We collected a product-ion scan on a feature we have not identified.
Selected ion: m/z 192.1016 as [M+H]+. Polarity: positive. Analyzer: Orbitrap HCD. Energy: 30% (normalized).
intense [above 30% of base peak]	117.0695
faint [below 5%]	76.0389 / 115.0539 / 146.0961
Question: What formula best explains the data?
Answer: C11H13NO2
Question: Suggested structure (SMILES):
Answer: O=C(O)CNC1Cc2ccccc2C1
